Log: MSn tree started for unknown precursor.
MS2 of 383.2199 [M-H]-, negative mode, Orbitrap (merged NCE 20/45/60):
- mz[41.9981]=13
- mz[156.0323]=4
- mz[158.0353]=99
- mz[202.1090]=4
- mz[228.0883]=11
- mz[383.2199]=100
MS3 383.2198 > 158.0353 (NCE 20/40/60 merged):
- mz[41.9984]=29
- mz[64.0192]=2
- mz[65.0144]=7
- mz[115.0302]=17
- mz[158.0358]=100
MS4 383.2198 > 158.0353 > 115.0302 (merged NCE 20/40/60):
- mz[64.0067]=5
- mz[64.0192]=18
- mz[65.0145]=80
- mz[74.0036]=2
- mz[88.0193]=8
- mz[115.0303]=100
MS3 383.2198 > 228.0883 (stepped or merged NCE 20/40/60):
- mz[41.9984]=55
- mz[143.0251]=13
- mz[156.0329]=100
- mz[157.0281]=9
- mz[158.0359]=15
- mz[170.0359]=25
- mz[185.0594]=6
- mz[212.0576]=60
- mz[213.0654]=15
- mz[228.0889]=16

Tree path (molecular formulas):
C20H27N6O2- -(C9H17NO)-> C11H10N5O-
FORMULA: C20H28N6O2
SMILES: CN(C)c1ncn(-c2cccc(NC(=O)N3CCC(C4CCOCC4)C3)c2)n1
